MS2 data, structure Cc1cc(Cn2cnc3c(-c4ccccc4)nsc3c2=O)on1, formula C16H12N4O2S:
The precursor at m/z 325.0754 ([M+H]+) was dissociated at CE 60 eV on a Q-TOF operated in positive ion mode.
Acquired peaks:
dominant (above 30% of base peak) | 96.0453 [C5H6NO+]
intermediate (5-30%) | 187.0329, 214.0447 [C11H8N3S+], 116.0499, 77.0397 [C6H5+], 230.0397 [C11H8N3OS+], 158.0065, 203.0269
